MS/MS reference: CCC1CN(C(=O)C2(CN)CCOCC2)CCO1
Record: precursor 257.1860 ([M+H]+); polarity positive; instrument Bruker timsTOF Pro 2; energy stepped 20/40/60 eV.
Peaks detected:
```text
Peak: 74.0614 / 24 = C3H8NO+
Peak: 85.0659 / 36 = C5H9O+
Peak: 97.0659 / 68 = C6H9O+
Peak: 98.0974 / 33 = C6H12N+
Peak: 113.0606 / 51 = C6H9O2+
Peak: 114.0923 / 61 = C6H12NO+
Peak: 116.1080 / 999 = C6H14NO+
Peak: 142.0873 / 21 = C7H12NO2+
Peak: 240.1604 / 86 = C13H22NO3+
Peak: 257.1869 / 97 = C13H25N2O3+
```
